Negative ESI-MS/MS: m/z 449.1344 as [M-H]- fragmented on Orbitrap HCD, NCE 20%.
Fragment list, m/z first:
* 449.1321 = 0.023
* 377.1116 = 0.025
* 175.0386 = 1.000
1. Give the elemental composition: C24H22N2O7
2. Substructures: carboxylic acid, amide, phenol, benzene ring, indole
3. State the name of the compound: 5-hydroxy-N-{2-[(4-methyl-2-oxo-2H-chromen-7-yl)oxy]propanoyl}tryptophan
4. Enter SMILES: c12ccc(O)cc1c(CC(NC(=O)C(C)Oc1ccc3c(C)cc(=O)oc3c1)C(=O)O)c[nH]2
